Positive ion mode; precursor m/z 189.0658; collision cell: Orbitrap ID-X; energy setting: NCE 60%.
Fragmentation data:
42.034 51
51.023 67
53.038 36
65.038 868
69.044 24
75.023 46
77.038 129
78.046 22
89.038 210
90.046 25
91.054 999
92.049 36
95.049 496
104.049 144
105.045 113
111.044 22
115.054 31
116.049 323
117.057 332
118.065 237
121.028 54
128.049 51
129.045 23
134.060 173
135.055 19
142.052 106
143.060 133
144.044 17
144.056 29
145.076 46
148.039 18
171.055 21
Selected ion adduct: [M+H]+
Which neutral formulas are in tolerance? C10H8N2O2 (-0.3 ppm), C7H12ClF3 (+3.0 ppm), C5H9ClN6 (+4.3 ppm)
Give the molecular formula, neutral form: C10H8N2O2
Give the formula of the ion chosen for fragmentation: C10H9N2O2+
Key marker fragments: 77.038 = phenyl
Identified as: 3-(1H-pyrazol-1-yl)benzoic acid
Structure, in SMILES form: O=C(O)c1cccc(-n2cccn2)c1
